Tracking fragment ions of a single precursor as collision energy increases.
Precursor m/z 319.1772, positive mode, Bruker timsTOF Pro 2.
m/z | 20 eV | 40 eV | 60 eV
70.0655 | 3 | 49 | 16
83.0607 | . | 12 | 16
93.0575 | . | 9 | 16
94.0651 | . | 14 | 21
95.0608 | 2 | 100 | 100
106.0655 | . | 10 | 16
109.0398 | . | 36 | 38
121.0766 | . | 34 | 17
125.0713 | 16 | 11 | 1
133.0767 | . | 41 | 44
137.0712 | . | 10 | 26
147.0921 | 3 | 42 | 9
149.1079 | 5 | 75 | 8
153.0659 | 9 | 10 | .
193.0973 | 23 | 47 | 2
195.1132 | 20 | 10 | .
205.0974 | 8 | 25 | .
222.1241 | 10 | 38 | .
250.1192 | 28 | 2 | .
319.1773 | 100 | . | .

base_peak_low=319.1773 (C16H23N4O3+); base_peak_high=95.0608 (C5H7N2+)
adduct: [M+H]+
fragments: 250.1192 C12H16N3O3+, 222.1241 C11H16N3O2+, 205.0974 C11H13N2O2+, 195.1132 C10H15N2O2+, 193.0973 C10H13N2O2+, 153.0659 C7H9N2O2+, 149.1079 C9H13N2+, 147.0921 C9H11N2+
formula: C16H22N4O3
smiles: Cn1nccc1C1OCCCC1C(=O)N1CC(=O)N(C2CC2)C1
